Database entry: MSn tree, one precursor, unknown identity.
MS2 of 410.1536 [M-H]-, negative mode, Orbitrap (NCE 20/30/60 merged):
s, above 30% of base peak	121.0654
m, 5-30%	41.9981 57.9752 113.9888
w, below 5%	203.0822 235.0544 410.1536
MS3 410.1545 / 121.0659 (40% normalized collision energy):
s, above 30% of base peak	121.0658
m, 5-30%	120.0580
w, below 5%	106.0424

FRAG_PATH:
C22H24N3O3S-, minus C14H15N3O2S gives C8H9O-
What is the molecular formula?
C22H25N3O3S
Proposed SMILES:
Cc1cc(C)c(NC(=O)CSc2nnc(COc3c(C)cccc3C)o2)c(C)c1
